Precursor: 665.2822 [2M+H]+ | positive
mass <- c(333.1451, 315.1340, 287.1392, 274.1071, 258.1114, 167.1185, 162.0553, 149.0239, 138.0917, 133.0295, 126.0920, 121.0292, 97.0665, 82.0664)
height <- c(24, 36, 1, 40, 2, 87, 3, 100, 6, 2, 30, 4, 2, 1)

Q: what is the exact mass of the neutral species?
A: 332.1372
Q: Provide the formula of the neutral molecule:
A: C17H20N2O5
Q: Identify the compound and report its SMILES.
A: CNC(=O)C12CCOCC1CN(C(=O)c1cccc(C(=O)O)c1)C2
Q: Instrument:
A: Bruker timsTOF Pro 2
Q: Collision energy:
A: 60 eV
Q: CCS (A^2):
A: 255.8
